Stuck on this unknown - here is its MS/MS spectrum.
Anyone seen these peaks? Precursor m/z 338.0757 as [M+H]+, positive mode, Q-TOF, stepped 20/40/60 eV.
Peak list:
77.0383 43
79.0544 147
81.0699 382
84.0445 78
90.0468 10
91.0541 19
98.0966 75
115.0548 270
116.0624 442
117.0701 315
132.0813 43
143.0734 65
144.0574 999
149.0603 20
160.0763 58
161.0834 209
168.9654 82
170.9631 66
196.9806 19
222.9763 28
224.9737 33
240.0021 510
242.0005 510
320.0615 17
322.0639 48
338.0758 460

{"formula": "C16H20BrNO2", "smiles": "O=C(NC1CCC(O)CC1)C1CC1c1ccc(Br)cc1"}
